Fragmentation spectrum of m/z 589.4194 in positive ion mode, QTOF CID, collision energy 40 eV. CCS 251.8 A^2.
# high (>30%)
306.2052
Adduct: [2M+Na]+
If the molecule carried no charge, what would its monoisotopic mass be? 283.2147
Assigned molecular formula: C16H29NO3
Give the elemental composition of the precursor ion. C32H58N2NaO6+
